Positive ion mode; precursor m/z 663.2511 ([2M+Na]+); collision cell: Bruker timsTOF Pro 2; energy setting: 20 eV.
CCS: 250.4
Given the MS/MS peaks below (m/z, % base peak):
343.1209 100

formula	C15H20N4O2S
